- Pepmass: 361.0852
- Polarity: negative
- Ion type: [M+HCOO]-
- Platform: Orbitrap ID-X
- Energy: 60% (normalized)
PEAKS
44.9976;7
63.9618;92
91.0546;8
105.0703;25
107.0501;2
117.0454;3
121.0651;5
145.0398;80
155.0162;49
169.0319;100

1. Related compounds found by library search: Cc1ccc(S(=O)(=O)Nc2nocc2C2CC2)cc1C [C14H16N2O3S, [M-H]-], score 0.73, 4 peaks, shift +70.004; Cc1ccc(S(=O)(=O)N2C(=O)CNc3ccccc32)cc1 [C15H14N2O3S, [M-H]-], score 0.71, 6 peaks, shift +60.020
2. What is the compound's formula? C16H16N2O3S
3. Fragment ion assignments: 169.0319 C8H9O2S-; 155.0162 C7H7O2S-; 145.0398 C8H5N2O-; 105.0703 C8H9-; 63.9618 O2S-
4. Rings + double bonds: 10
